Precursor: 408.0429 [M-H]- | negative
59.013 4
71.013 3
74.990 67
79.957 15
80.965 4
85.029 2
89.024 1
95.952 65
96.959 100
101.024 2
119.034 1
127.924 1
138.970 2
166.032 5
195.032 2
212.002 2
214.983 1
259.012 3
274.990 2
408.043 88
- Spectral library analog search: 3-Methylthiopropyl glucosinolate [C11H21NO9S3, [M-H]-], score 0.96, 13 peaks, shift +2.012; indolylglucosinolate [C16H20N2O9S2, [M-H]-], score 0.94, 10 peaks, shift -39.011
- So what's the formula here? C14H19NO9S2
- Determine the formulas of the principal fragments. 96.959 HO4S-, 95.952 O4S-, 74.990 C2H3OS-
- NP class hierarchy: Amino acids and Peptides / Amino acid glycosides / Glucosinolates
- What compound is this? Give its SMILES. O=S(=O)(O)ON=C(Cc1ccccc1)SC1OC(CO)C(O)C(O)C1O
- Structure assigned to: Glucotropaeolin
- Family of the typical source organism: Brassicaceae
- Instrument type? Orbitrap ID-X
- Collision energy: stepped or merged NCE 20/30/45/60
